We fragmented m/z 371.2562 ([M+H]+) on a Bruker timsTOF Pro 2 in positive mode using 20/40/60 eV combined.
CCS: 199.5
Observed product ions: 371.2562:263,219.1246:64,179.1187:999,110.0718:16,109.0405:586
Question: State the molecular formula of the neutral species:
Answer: C20H30N6O
Question: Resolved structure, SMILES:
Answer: N1(C(=O)c2cnn(CCC(C)C)c2C)CCC(N(C)c2cccnn2)CC1
